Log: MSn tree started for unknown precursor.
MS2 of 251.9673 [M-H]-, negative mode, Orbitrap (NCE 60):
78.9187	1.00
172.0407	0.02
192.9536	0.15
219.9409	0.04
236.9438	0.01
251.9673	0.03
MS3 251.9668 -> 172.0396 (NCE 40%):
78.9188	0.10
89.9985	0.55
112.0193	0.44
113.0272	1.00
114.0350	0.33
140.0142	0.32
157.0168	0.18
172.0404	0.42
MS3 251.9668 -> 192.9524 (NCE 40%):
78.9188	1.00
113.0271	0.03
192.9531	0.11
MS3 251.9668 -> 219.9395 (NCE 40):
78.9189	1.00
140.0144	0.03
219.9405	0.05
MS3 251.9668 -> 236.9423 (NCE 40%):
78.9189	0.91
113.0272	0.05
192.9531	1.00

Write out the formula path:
C10H7BrNO2- -(BrH)-> C10H6NO2-
C10H7BrNO2- -(C2H3O2)-> C8H4BrN-
C10H7BrNO2- -(CH4O)-> C9H3BrNO-
C10H7BrNO2- -(CH3)-> C9H4BrNO2-
1. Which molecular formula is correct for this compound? C10H8BrNO2
2. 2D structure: COC(=O)c1c[nH]c2ccc(Br)cc12
